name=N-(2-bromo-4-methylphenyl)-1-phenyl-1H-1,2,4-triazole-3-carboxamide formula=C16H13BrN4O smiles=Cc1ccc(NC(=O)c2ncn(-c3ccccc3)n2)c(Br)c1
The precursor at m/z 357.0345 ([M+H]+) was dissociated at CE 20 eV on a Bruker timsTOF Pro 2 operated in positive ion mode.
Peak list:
357.0353 53
339.0246 9
278.1172 2
190.0622 7
172.0511 100
